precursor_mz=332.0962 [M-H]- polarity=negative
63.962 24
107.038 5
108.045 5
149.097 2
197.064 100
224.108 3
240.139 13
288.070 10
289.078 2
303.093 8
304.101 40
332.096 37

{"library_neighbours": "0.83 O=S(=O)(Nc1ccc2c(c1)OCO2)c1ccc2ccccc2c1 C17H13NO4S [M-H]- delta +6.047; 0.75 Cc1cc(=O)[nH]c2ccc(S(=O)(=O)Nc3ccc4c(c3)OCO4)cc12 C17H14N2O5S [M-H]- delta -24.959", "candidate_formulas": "C17H19NO4S (0.0 ppm), C18H12FN5O (+2.7 ppm), C12H14F3N5O3 (-4.2 ppm); 34 CHNOPSFCl formulas within 5 ppm", "formula": "C17H19NO4S", "precursor_ion": "C17H18NO4S-", "fragments": "304.101 C16H18NO3S-; 303.093 C16H17NO3S-; 288.070 C15H14NO3S-; 197.064 C10H13O2S-; 63.962 O2S-", "neutral_losses": "CO (carbon monoxide) to 304.101", "smiles": "CC(C)(C)c1ccc(S(=O)(=O)Nc2ccc3c(c2)OCO3)cc1", "instrument": "Orbitrap ID-X, MSn scans merged into one pseudo-MS2", "collision_energy": "merged NCE 20/40/45/60"}
